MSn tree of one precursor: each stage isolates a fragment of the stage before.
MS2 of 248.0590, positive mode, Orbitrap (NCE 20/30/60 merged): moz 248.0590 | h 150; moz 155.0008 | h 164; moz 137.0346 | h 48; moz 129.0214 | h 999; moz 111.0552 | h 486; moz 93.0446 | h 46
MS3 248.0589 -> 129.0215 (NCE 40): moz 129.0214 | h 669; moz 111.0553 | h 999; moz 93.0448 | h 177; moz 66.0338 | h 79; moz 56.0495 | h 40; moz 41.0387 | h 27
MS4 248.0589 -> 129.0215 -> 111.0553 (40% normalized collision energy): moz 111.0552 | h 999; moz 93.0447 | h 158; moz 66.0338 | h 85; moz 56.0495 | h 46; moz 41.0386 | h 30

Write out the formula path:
C12H11ClN3O+ -(C7H5NO)-> C5H6ClN2+
1. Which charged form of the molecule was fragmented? [M+H]+
2. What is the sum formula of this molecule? C12H10ClN3O
3. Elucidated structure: c1cccc(NC(=O)Nc2ccnc(Cl)c2)c1
4. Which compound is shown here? Forchlorfenuron
